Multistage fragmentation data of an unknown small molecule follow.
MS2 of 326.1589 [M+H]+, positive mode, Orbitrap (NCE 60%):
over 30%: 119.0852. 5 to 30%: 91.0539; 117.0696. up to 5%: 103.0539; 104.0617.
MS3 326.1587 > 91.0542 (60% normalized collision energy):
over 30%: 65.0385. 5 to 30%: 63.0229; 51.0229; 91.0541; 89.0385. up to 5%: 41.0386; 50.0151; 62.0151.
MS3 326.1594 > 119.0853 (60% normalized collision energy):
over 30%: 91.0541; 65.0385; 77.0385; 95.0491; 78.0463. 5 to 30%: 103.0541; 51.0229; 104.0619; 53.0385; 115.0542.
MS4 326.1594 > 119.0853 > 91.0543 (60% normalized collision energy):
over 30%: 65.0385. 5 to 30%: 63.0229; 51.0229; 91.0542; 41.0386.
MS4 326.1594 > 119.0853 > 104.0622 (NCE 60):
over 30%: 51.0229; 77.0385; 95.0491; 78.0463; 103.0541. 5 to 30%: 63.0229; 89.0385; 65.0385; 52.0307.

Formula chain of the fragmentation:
C15H19F3N5+ -(C8H12F3N5)-> C7H7+
C15H19F3N5+ -(C6H8F3N5)-> C9H11+ -(C2H4)-> C7H7+
C15H19F3N5+ -(C6H8F3N5)-> C9H11+ -(CH3)-> C8H8+
1. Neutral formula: C15H18F3N5
2. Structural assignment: Cc1cccc(C)c1Cn1nnc(C2(C(F)(F)F)CCCN2)n1
